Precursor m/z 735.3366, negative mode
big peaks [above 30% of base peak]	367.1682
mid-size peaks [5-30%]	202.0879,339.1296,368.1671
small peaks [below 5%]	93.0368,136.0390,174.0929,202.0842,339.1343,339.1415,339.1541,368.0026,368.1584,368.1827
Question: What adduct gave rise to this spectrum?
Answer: [2M-H]-
Question: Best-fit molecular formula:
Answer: C21H24N2O4
Question: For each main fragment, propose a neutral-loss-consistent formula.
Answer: 367.1682 C21H23N2O4-; 339.1343 C19H19N2O4-; 202.0879 C12H12NO2-
Question: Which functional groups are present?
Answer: amide, lactam, benzene ring
Question: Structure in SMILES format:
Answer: N1C(=O)C(CC)Oc2cc(C(C)NC(=O)c3ccccc3OCC)ccc21
Question: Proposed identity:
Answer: 2-ethoxy-N-[1-(2-ethyl-3-oxo-3,4-dihydro-2H-1,4-benzoxazin-7-yl)ethyl]benzamide
Question: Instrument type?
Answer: Bruker timsTOF Pro 2
Question: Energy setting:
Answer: 20/40/60 eV combined
Question: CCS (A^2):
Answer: 267.6
